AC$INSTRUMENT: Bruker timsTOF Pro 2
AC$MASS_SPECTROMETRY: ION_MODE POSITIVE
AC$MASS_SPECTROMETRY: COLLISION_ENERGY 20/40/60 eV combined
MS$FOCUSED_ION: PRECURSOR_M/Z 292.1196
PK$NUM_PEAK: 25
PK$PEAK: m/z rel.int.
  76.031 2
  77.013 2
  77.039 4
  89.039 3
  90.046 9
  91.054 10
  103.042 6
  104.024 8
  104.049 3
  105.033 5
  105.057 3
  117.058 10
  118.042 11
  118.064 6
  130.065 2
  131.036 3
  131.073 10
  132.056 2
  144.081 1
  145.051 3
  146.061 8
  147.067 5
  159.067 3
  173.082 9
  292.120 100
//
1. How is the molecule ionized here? [M+H-NH3]+
2. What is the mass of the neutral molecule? 308.1386
3. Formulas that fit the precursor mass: C16H16N6O (+1.0 ppm), C14H21N4O2P (-4.3 ppm), C18H25ClS (+7.5 ppm), C11H22FN4O3P (-8.1 ppm); 35 CHNOPSFCl formulas within 10 ppm
4. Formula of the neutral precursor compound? C16H16N6O
5. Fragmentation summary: 173.082 C9H9N4+, 131.073 C9H9N+, 118.042 C6H4N3+, 117.058 C8H7N+, 90.046 C7H6+
6. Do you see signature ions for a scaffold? 105.033 = benzoyl; 77.039 = phenyl
7. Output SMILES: N#Cc1nccnc1N1CCN(c2ccc(C(N)=O)cc2)CC1
